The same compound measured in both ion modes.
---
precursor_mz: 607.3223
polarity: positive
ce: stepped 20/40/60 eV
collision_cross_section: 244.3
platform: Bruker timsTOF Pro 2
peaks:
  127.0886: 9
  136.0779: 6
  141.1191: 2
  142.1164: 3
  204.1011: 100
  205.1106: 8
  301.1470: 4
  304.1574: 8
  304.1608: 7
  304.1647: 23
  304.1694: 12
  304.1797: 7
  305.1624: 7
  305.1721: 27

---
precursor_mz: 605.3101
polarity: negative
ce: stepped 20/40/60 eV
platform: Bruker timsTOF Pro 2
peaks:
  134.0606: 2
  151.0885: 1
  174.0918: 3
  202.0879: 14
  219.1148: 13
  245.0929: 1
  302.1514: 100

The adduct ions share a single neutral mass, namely 303.1575 from 607.3223 as [2M+H]+, 303.1587 from 605.3101 as [2M-H]-.
formula	C16H21N3O3
fragments	from the [2M+H]+ precursor, 304.1647 C16H22N3O3+; 204.1011 C12H14NO2+
smiles	C=CCNC(=O)NC(C)c1ccc2c(c1)OC(CC)C(=O)N2
name	1-[1-(2-ethyl-3-oxo-3,4-dihydro-2H-1,4-benzoxazin-7-yl)ethyl]-3-(prop-2-en-1-yl)urea
